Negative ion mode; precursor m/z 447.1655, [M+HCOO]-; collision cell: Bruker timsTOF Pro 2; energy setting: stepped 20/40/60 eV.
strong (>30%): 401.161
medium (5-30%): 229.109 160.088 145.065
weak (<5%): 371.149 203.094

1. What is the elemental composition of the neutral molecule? C21H21F3N4O
2. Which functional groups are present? amide, benzene ring, pyridine, pyrazole, trifluoromethyl
3. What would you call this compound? 1,3,6-trimethyl-N-[(1r,3r)-3-[4-(trifluoromethyl)phenyl]cyclobutyl]-1H-pyrazolo[3,4-b]pyridine-5-carboxamide
4. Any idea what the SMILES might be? Cc1nc2c(cc1C(=O)NC1CC(c3ccc(C(F)(F)F)cc3)C1)c(C)nn2C
